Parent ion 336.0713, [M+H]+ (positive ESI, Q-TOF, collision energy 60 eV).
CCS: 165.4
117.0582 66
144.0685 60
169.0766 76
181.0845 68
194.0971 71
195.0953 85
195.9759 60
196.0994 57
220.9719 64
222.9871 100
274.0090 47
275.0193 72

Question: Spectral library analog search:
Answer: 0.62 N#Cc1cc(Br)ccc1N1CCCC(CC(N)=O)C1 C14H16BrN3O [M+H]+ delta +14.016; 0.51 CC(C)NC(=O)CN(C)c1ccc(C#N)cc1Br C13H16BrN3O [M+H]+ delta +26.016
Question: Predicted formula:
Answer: C15H18BrN3O
Question: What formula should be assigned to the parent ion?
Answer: C15H19BrN3O+
Question: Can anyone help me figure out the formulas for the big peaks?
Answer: 275.0193 C13H12BrN2+; 222.9871 C9H8BrN2+; 194.0971 C14H12N+; 169.0766 C11H9N2+; 117.0582 C8H7N+
Question: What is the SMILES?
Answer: Cc1cc(Br)c(N2CCCC(CC(N)=O)C2)c(C#N)c1
